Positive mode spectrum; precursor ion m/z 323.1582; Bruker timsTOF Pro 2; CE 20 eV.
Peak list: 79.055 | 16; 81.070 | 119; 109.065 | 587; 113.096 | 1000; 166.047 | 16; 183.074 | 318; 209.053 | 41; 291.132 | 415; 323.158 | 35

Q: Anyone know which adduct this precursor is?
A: [M+H]+
Q: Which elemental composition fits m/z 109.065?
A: C7H9O+
Q: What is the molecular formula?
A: C14H21F3N2O3
Q: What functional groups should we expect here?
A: amide; methoxy; pyrrolidine; trifluoromethyl
Q: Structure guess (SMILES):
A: COC1(C(=O)N2CC(C(N)=O)C(C(F)(F)F)C2)CCCCC1
